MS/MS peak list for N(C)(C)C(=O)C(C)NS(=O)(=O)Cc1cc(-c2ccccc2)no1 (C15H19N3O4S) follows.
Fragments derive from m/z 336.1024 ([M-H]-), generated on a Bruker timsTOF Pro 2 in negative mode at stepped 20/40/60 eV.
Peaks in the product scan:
intense (over 30%): 158.061 [C10H8NO-] 336.103 [C15H18N3O4S-]. moderate (5 to 30%): 63.963 [O2S-] 103.056 222.023 [C10H8NO3S-]. faint (up to 5%): 178.041.
Ion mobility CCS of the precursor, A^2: 179.9
